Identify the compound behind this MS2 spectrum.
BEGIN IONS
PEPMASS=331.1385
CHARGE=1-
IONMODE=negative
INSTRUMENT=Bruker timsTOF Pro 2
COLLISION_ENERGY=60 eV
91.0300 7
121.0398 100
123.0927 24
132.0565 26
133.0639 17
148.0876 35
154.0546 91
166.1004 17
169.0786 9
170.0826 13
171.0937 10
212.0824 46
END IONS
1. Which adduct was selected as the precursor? [M-H]-
2. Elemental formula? C14H19F3N4O2
3. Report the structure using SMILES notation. CC(C)(C)c1cc(C(=O)N2CC(C(N)=O)C(C(F)(F)F)C2)[nH]n1
